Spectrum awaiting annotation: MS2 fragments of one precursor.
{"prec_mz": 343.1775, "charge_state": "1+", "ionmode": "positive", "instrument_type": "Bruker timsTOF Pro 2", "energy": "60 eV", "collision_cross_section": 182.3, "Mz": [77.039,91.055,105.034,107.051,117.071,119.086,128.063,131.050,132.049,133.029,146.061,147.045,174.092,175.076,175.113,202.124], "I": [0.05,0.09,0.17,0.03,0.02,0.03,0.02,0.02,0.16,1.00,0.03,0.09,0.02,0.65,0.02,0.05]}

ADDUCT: [M+H]+
FORMULA: C18H22N4O3
GROUPS: amide, benzene ring, pyrazole
SMILES: CC1(C)COc2c(C(=O)NC(C)(Cn3cccn3)C(N)=O)cccc21
NAME: 2-[(3,3-dimethyl-2,3-dihydro-1-benzofuran-7-yl)formamido]-2-methyl-3-(1H-pyrazol-1-yl)propanamide
